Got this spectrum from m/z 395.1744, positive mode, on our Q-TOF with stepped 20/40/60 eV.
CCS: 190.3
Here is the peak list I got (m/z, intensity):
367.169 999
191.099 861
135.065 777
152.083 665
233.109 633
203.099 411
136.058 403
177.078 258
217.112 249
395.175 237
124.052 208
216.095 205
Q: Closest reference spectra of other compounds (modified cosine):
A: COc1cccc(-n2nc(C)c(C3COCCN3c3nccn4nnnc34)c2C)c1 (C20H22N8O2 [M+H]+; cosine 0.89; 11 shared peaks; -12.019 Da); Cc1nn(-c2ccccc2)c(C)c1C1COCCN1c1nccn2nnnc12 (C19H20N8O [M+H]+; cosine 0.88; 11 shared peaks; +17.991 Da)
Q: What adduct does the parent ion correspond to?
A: [M+H]+
Q: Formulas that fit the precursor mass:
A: C19H19FN8O (+1.4 ppm), C26H22N2O2 (-2.5 ppm), C11H29ClFN6O4P (+2.7 ppm), C15H27FN4O5S (-3.8 ppm), C10H27FN6O7S (+6.4 ppm); 109 CHNOPSFCl formulas within 10 ppm
Q: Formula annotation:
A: C19H19FN8O
Q: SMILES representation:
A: Cc1nn(-c2ccccc2F)c(C)c1C1COCCN1c1nccn2nnnc12
